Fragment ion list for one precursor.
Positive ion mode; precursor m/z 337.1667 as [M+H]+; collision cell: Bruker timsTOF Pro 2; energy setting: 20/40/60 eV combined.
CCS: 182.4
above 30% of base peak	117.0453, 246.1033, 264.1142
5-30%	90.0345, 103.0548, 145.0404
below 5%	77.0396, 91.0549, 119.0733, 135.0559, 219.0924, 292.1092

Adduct [M+H]+ -> M = 337.1667 - 1.0073 = 336.1594 Da
Got 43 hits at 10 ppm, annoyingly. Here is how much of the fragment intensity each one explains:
C19H20N4O2 +2.4 ppm, 99%
C9H18F2N10O2 +3.6 ppm, 66%
C12H17FN10O +7.0 ppm, 98%
Fragments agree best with C19H20N4O2, which has 12 rings plus double bonds and a +2.4 ppm error.
Observed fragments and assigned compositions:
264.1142 C16H14N3O+, loss of C3H7NO
246.1033 C16H12N3+, loss of C3H9NO2
117.0453 C7H5N2+, loss of C12H16N2O2
103.0548 C8H7+, loss of C11H14N4O2
90.0345 C6H4N+, loss of C13H17N3O2
For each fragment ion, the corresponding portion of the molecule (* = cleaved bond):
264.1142 *C(Cc1ccccc1)NC(=O)c1ccc(C#N)c(C)n1
117.0453 *c1ccc(C#N)c(C)n1
103.0548 *C(*)Cc1ccccc1
90.0345 *c1ccc(*)c(C)n1
The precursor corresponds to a C19H20N4O2 species with structure Cc1nc(C(=O)NC(Cc2ccccc2)C(=O)N(C)C)ccc1C#N.
